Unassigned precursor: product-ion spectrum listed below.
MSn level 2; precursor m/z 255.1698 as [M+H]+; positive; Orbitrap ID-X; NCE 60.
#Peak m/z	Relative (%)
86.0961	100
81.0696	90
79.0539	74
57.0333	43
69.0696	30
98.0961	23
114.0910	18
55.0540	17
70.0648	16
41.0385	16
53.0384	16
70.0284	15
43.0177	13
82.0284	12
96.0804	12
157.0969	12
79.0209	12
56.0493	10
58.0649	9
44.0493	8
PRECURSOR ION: C13H23N2O3+
FRAGMENTS: 114.0910 C6H12NO+; 98.0961 C6H12N+; 86.0961 C5H12N+; 81.0696 C6H9+; 79.0539 C6H7+; 69.0696 C5H9+; 57.0333 C3H5O+; 55.0540 C4H7+
FORMULA: C13H22N2O3
SMILES: CCC1(CC)NC(=O)N(CC2CCCOC2)C1=O
